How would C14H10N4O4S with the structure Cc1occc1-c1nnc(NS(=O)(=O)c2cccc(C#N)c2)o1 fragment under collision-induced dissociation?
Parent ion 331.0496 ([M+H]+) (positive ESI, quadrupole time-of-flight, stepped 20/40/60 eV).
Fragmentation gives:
[
102.034, 13
107.037, 4
109.029, 20
115.087, 15
121.040, 4
122.048, 6
124.040, 10
136.051, 6
164.046, 5
165.054, 100
331.051, 20
]
CCS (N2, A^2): 176.6
